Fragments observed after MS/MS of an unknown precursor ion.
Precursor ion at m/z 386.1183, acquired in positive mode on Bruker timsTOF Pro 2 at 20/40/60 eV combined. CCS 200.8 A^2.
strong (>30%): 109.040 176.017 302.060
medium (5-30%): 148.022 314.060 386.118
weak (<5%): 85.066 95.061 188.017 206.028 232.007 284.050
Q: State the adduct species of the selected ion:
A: [M+H]+
Q: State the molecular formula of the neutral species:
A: C19H19N3O4S
Q: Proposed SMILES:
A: Cc1cc(C(=O)Nc2ccc3sc(C(=O)O)cc3c2)n(C2CCOCC2)n1
Q: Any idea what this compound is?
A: 5-[3-methyl-1-(oxan-4-yl)-1H-pyrazole-5-amido]-1-benzothiophene-2-carboxylic acid
